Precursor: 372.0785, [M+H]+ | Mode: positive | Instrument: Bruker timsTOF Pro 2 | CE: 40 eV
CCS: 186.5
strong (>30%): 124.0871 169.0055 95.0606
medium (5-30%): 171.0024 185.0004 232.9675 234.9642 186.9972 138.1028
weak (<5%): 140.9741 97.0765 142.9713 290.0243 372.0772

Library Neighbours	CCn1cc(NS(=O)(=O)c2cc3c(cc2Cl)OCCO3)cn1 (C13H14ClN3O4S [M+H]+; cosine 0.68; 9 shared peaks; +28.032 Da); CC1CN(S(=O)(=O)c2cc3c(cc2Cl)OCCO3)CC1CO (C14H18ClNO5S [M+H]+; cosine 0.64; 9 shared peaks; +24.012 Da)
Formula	C15H18ClN3O4S
Precursor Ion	C15H19ClN3O4S+
Fragments	169.0055 C8H6ClO2+; 124.0871 C6H10N3+; 95.0606 C5H7N2+
Smiles	c1(CN(CC)S(=O)(=O)c2cc3c(cc2Cl)OCCO3)cnn(C)c1
Name	7-chloro-N-ethyl-N-[(1-methyl-1H-pyrazol-4-yl)methyl]-2,3-dihydro-1,4-benzodioxine-6-sulfonamide
